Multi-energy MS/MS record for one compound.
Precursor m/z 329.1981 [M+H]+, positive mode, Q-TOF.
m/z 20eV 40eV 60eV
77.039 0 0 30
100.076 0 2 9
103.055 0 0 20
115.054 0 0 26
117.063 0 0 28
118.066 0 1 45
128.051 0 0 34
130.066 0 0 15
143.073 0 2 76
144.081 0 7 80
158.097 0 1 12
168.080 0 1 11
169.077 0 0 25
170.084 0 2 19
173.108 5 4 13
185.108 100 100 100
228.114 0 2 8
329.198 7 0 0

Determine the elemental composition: C18H24N4O2. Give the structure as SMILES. Cc1nn(-c2ccccc2)c(C)c1CNC(=O)C1NCCOC1C.
